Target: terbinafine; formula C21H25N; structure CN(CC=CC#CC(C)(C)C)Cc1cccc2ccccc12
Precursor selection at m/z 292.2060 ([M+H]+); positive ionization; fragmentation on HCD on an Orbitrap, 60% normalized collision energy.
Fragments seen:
strong (>30%): 141.0699 [C11H9+]
medium (5-30%): 91.0541 [C7H7+] 115.0541 [C9H7+]
weak (<5%): 93.0697 [C7H9+] 79.0540 [C6H7+]
